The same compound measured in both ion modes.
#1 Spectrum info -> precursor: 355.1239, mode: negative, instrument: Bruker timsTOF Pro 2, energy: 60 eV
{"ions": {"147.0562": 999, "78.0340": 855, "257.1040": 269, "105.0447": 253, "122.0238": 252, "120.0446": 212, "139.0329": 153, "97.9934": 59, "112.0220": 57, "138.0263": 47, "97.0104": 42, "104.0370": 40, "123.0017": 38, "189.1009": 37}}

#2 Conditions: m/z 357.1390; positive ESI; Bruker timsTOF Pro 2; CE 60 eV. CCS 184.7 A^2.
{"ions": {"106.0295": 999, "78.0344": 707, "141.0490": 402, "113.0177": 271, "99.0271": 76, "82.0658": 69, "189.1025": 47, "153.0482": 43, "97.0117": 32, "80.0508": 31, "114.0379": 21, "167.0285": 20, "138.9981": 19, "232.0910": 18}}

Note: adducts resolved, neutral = 356.1312 from 355.1239 as [M-H]-, 356.1317 from 357.1390 as [M+H]+.
Formula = C18H20N4O2S
Fragments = from the [M-H]- precursor, 147.0562 C8H7N2O-, 139.0329 C6H7N2S-, 120.0446 C7H6NO-, 105.0447 C6H5N2-, 78.0340 C5H4N-
Smiles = c1(NC(=O)C2CCCN(C(=O)c3ccncc3)C2)nc(C2CC2)cs1
